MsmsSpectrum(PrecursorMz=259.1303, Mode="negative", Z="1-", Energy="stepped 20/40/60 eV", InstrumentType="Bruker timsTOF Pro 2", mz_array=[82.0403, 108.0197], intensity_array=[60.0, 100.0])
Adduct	[M-H]-
Neutral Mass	260.1386
Formula	C12H16N6O
Smiles	CC(C1CC1)n1nccc1NC(=O)Nc1cc[nH]n1
